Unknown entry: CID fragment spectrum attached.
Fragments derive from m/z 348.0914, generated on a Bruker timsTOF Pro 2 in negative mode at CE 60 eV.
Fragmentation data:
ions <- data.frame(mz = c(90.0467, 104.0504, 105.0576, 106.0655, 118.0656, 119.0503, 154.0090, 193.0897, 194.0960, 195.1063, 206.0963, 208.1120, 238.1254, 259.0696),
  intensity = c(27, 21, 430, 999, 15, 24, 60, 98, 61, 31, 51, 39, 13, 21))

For [M-H]- the neutral molecule weighs 348.0914 + 1.0073 = 349.0987.
Of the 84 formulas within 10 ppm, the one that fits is C17H19NO5S (+0.8 ppm, RDBE 9).
Product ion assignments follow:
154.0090 C7H6O2S-, loss of C10H12NO3
106.0655 C7H8N-, loss of C10H10O5S
Substructures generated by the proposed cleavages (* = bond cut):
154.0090 *Cc1ccc(S(*)(=O)=O)cc1
106.0655 *Nc1cccc(C)c1*
Correct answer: COCCc1ccc(S(=O)(=O)Nc2cccc(C)c2C(=O)O)cc1 with formula C17H19NO5S
